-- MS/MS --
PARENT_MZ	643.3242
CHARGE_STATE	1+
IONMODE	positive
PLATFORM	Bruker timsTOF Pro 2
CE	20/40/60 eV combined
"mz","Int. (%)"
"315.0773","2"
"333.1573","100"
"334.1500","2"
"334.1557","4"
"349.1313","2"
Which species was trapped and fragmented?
[2M+Na]+
State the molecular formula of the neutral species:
C19H22N2O2
Precursor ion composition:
C38H44N4NaO4+
Write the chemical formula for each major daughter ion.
333.1573 C19H22N2NaO2+
